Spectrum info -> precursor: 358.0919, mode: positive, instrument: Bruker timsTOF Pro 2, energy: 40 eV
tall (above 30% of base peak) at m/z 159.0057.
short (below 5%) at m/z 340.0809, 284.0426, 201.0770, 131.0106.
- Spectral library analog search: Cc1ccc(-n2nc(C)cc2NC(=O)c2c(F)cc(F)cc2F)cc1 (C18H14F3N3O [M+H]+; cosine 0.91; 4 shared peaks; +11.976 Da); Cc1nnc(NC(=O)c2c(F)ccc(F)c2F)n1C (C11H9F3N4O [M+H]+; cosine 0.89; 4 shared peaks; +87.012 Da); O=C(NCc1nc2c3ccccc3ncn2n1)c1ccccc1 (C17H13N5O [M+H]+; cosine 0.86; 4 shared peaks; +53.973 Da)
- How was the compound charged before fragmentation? [M+H]+
- Which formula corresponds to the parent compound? C17H10F3N5O
- What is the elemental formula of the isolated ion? C17H11F3N5O+
- Interpreted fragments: 340.0809 C17H9F3N5+; 159.0057 C7H2F3O+
- Functional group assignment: amide, nitrile, benzene ring, aryl fluoride
- Compound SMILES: Cc1nc(NC(=O)c2c(F)cc(F)cc2F)n(-c2ccc(C#N)cc2)n1
